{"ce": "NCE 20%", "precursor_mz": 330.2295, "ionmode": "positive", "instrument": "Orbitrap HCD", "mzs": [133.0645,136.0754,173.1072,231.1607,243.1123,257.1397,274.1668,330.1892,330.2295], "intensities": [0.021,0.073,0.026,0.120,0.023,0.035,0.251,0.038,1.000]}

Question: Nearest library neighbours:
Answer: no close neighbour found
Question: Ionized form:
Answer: [M+H]+
Question: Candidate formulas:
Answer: C15H28FN5O2 (-1.5 ppm), C18H27N5O (+2.0 ppm), C17H32ClN3O (-3.5 ppm); 7 CHNOPSFCl formulas within 5 ppm
Question: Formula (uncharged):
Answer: C18H27N5O
Question: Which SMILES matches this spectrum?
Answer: CC(C)(C)NC(=O)N1CC2CN(c3ccc(C4CC4)nn3)CC2C1
